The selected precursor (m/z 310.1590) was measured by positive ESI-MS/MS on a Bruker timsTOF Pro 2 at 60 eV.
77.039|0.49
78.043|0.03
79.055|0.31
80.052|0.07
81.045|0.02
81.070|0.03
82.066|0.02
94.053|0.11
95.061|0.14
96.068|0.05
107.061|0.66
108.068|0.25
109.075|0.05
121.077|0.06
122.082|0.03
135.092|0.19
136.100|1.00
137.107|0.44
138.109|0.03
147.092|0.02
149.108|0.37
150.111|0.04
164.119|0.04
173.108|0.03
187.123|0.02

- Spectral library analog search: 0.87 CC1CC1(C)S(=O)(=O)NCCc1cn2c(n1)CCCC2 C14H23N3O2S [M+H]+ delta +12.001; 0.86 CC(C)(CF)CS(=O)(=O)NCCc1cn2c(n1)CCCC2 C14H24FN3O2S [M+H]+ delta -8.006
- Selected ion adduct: [M+H]+
- Molecular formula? C15H23N3O2S
- SMILES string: O=S(=O)(CC1CC12CC2)NCCc1cn2c(n1)CCCC2
